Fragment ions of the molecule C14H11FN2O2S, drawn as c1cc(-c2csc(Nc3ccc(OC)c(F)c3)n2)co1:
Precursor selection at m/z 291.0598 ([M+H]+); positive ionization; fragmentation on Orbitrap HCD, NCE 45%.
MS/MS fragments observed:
[productMz: 80.049; y: 54 | productMz: 97.010; y: 100 | productMz: 112.021; y: 65 | productMz: 137.016; y: 57; annotation: C6H5N2S+ | productMz: 140.016; y: 54 | productMz: 247.033; y: 42; annotation: C12H8FN2OS+ | productMz: 262.057; y: 44; annotation: C13H11FN2OS+ | productMz: 291.060; y: 60; annotation: C14H12FN2O2S+]
